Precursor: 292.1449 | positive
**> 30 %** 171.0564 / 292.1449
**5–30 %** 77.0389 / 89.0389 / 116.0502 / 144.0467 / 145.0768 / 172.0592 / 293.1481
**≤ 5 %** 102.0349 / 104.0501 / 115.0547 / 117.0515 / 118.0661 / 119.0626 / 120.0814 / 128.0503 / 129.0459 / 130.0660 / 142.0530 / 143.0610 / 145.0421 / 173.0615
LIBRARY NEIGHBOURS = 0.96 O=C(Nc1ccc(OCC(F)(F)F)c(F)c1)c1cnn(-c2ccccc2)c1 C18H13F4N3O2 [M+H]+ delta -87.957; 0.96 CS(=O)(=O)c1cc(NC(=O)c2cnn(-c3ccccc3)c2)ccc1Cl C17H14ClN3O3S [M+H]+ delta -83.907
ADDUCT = [M+H]+
FORMULA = C18H17N3O
PRECURSOR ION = C18H18N3O+
FRAGMENTS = 171.0564 C10H7N2O+, 116.0502 C8H6N+, 77.0389 C6H5+
SMILES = CCc1ccccc1NC(=O)c1cnn(-c2ccccc2)c1
INSTRUMENT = Bruker timsTOF Pro 2
COLLISION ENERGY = 20/40/60 eV combined
CCS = 173.1
